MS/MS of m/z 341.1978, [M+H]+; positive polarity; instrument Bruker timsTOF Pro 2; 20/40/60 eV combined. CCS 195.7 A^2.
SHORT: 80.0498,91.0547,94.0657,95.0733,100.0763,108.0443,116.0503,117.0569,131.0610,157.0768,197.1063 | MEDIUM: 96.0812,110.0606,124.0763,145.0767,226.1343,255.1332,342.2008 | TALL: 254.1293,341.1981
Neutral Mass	340.1899
Precursor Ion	C19H25N4O2+
Fragments	254.1293 C15H16N3O+; 226.1343 C14H16N3+; 96.0812 C6H10N+
Neutral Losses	C4H9NO (morpholine) to 254.1293
Diagnostic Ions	100.0763 = methylene-morpholinium, 91.0547 = benzyl/tropylium
Formula	C19H24N4O2
Rdbe	10
Groups	tertiary amine, benzene ring, piperidine, morpholine, pyrrolidine
Smiles	c1cc(CN2CCOCC2)cc(-c2noc(C34CCN(CC3)C4)n2)c1
